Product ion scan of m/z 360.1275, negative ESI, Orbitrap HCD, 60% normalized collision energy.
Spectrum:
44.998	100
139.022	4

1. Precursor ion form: [M+HCOO]-
2. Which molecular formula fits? C18H21NO2S
3. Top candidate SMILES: c1ccccc1C(CC)C(=O)NCCc1ccc(C(C)=O)s1
